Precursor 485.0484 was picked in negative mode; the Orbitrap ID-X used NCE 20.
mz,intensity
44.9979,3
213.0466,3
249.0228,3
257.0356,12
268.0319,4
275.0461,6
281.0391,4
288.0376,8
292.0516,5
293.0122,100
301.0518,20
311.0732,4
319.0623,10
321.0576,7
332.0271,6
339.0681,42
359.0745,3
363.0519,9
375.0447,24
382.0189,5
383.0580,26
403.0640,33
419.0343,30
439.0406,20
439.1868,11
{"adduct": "[M+HCOO]-", "neutral_mass": "440.0499", "formula": "C18H12ClF3N4O4", "fragments": "439.0406 C18H11ClF3N4O4-, 403.0640 C18H10F3N4O4-, 44.9979 CHO2-", "neutral_losses": "CH2O2 (formic acid from the adduct) to 439.0406", "class": "Quinoline carboxylic acids", "smiles": "Fc1cc(F)c(-n2cc(C(=O)O)c(=O)c3cc(F)c(N4CC(O)C4)c(Cl)c32)nc1N", "name": "Delafloxacin"}
